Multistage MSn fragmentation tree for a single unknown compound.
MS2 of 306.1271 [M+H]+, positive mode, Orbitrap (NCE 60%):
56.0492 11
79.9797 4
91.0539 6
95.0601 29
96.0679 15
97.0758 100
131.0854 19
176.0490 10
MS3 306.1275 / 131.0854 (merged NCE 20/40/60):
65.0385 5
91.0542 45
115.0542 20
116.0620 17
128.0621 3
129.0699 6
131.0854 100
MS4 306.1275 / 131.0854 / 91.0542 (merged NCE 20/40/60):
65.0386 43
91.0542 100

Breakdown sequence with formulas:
C15H20N3O2S+, minus C5H9N3O2S gives C10H11+, minus C3H4 gives C7H7+
{"formula": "C15H19N3O2S", "smiles": "Cc1ccc2c(c1)CCC2NS(=O)(=O)c1c(C)cnn1C"}
